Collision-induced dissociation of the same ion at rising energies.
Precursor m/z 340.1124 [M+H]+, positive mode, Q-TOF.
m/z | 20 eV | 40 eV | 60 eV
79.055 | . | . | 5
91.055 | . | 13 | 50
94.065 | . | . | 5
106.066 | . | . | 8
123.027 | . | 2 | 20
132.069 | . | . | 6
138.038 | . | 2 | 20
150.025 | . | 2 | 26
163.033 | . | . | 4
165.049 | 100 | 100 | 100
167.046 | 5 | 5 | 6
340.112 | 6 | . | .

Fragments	165.049 C8H9N2S+; 150.025 C7H6N2S+; 91.055 C7H7+
Formula	C18H17N3O2S
Smiles	Cc1cccc2sc(NC(=O)CNC(=O)Cc3ccccc3)nc12
